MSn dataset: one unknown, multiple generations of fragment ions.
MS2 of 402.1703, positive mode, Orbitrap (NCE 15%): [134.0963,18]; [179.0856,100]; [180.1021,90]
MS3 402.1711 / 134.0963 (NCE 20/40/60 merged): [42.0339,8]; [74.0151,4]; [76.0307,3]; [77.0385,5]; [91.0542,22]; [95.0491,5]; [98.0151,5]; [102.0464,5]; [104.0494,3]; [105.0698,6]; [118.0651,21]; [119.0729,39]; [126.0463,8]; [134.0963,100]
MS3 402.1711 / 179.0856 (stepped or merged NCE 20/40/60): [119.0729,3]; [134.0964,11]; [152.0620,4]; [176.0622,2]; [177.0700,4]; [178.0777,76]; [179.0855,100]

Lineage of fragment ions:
C25H24NO4+, minus C16H12O4 gives C9H12N+
C25H24NO4+, minus C11H13NO4 gives C14H11+
Q: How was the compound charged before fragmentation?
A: [M+H]+
Q: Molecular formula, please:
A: C25H23NO4
Q: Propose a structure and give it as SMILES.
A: CN(C(=O)OCC1c2ccccc2-c2ccccc21)C(Cc1ccccc1)C(=O)O
